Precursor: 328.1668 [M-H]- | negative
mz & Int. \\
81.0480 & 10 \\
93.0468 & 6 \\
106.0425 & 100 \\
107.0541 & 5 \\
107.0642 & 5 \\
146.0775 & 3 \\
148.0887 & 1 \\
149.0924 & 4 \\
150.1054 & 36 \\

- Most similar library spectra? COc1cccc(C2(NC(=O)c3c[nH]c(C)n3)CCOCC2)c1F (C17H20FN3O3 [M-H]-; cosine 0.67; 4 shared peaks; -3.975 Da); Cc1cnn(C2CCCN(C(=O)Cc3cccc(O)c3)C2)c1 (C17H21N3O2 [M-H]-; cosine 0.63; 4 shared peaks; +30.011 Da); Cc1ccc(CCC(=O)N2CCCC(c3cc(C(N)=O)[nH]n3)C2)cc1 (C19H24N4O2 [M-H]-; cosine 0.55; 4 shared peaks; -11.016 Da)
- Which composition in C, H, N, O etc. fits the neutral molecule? C18H23N3O3
- What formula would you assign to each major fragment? 150.1054 C8H12N3-, 106.0425 C5H4N3-, 93.0468 C5H5N2-
- SMILES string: [nH]1nccc1C1CCCN(C(=O)COCc2cccc(OC)c2)C1
- Which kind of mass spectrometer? Bruker timsTOF Pro 2
- Which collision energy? 60 eV
- Collision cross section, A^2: 177.2
